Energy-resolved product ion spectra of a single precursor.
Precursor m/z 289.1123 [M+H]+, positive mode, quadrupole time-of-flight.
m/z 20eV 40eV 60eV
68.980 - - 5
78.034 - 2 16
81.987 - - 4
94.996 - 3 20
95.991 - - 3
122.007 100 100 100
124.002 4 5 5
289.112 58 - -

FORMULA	C14H16N4OS
SMILES	N#Cc1csc(CNc2nnc(CC3CCCC3)o2)c1
